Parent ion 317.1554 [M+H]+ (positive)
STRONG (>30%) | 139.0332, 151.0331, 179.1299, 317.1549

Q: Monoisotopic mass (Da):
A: 316.1470
Q: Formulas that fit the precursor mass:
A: C15H20N6S (+3.5 ppm), C11H26ClFN4OS (-5.9 ppm), C12H24N6S2 (-7.2 ppm), C9H25N4O6P (-9.6 ppm); 41 CHNOPSFCl formulas within 10 ppm
Q: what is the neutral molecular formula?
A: C15H20N6S
Q: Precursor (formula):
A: C15H21N6S+
Q: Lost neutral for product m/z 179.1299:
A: C6H6N2S
Q: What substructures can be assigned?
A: secondary amine; imidazole; thiazole
Q: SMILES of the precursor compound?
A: C1CC(NCc2c(C)nc3sccn23)Cn2nc(CC)nc21
Q: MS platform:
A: Bruker timsTOF Pro 2
Q: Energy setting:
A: 20 eV
Q: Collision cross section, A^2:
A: 167.7
